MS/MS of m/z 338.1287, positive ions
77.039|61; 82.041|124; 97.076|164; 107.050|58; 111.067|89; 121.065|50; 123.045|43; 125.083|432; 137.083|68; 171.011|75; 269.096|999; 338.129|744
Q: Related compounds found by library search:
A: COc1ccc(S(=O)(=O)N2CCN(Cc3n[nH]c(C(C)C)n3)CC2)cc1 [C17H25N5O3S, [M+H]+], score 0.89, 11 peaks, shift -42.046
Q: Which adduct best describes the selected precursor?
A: [M+H]+
Q: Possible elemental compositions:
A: C9H22F3N5OS2 (-1.1 ppm), C14H19N5O3S (+1.7 ppm), C11H20FN5O4S (-1.7 ppm), C17H21FNO3P (-8.6 ppm); 62 CHNOPSFCl formulas within 10 ppm
Q: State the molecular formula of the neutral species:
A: C14H19N5O3S
Q: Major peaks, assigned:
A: 269.096 C12H17N2O3S+; 171.011 C7H7O3S+; 137.083 C6H9N4+; 125.083 C5H9N4+; 111.067 C4H7N4+; 97.076 C5H9N2+; 82.041 C3H4N3+; 77.039 C6H5+
Q: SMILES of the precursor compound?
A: COc1ccc(S(=O)(=O)N2CCN(Cc3nc[nH]n3)CC2)cc1
Q: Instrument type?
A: Bruker timsTOF Pro 2
Q: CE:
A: stepped 20/40/60 eV
Q: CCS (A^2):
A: 179.7
